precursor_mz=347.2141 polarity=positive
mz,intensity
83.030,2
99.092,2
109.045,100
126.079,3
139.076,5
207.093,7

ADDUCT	[M+H]+
NEUTRAL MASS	346.2057
FORMULA	C20H27FN2O2
DIAGNOSTIC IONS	109.045 = fluorobenzyl
SMILES	N1(C(=O)C2CCOC2C(=C)C)CCCN(Cc2ccc(F)cc2)CC1
INSTRUMENT	Bruker timsTOF Pro 2
COLLISION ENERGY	40 eV
CCS	180.6
